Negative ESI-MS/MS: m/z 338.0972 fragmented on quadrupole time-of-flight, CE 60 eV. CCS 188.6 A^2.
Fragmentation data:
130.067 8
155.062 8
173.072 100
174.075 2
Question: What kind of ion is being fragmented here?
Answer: [M-H]-
Question: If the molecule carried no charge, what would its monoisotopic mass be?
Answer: 339.1041
Question: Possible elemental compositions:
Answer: C12H16F3N3O5 (+0.8 ppm), C18H17N3O2S (+1.0 ppm), C12H23Cl2N5S (-1.9 ppm); 72 CHNOPSFCl formulas within 10 ppm
Question: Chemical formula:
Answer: C18H17N3O2S
Question: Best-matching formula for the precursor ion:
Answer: C18H16N3O2S-
Question: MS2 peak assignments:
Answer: 130.067 C9H8N-
Question: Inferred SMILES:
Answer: COc1ccc(-c2nsc(NC(=O)c3cc(C)ccc3C)n2)cc1
